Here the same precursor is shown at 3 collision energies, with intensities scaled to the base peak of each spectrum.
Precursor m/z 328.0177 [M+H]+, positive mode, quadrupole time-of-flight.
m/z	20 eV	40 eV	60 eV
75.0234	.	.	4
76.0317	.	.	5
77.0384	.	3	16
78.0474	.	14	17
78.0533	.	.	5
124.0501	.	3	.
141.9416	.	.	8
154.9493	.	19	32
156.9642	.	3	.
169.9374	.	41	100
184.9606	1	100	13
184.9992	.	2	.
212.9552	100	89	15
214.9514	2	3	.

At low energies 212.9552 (C8H6BrO2+) dominates the spectrum; 169.9374 (C6H3BrO+) does so at high energies.
Q: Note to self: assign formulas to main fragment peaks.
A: 212.9552 C8H6BrO2+; 184.9606 C7H6BrO+; 169.9374 C6H3BrO+; 154.9493 C6H4Br+; 78.0474 C6H6+; 77.0384 C6H5+
Q: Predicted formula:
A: C13H14BrNO4
Q: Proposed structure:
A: COc1ccc(Br)c(C(=O)N(CC(=O)O)C2CC2)c1
Q: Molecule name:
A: 2-[1-(2-bromo-5-methoxyphenyl)-N-cyclopropylformamido]acetic acid
